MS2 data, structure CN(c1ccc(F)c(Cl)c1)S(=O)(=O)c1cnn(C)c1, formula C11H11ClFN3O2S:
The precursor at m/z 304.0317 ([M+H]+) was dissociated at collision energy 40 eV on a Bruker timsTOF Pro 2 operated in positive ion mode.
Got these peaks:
81.045/0.27  82.053/1.00
123.048/0.05  129.998/0.02
147.024/0.04  158.017/0.47
159.025/0.42
